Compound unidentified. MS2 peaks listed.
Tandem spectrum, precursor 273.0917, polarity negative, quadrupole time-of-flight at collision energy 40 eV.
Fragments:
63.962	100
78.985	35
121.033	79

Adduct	[M-H]-
Formula	C11H18N2O4S
Smiles	Cc1cc(C(=O)NCCS(=O)(=O)C(C)(C)C)on1
